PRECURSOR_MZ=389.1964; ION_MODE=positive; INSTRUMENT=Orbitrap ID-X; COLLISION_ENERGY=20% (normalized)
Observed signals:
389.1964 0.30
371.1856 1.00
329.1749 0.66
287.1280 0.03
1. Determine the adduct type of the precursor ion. [M+H]+
2. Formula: C22H28O6
3. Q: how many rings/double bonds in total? 9
4. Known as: Calolongic acid
5. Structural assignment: CCCC(CC(=O)O)c1c(O)c2c(c3c1OC(C)(C)C=C3)OC(C)C(C)C2=O
6. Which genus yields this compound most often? Calophyllum
